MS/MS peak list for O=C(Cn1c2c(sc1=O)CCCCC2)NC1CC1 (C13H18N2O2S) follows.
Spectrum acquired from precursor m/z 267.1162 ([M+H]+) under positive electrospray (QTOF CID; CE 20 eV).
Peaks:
dominant [above 30% of base peak]	182.064; 210.059
intermediate [5-30%]	154.070
minor [below 5%]	184.053; 184.062; 212.052
